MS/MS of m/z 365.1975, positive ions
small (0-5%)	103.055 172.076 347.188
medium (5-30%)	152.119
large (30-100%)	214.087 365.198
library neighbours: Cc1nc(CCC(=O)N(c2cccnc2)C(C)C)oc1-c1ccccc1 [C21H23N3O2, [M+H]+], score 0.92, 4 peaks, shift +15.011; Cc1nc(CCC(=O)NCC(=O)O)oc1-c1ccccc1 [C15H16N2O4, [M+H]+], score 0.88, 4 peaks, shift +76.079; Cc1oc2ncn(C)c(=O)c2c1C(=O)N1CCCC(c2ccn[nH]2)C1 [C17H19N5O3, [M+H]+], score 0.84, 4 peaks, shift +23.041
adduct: [M+H]+
formula: C21H24N4O2
fragments: 214.087 C13H12NO2+, 172.076 C11H10NO+, 152.119 C8H14N3+
smiles: Cc1nc(CCC(=O)Nc2cc(CN(C)C)ccn2)oc1-c1ccccc1
instrument: Bruker timsTOF Pro 2
collision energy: 20 eV
ccs: 195.2
